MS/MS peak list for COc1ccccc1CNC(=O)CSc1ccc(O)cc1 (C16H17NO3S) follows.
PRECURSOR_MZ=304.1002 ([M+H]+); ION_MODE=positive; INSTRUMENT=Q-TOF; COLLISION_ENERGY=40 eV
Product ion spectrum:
BIG PEAKS (above 30% of base peak) | 91.055 [C7H7+] 121.065 [C8H9O+]
MID-SIZE PEAKS (5-30%) | 93.071 [C7H9+]
SMALL PEAKS (below 5%) | 65.039 [C5H5+] 125.005 [C6H5OS+] 139.021 [C7H7OS+]
CCS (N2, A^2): 166.7
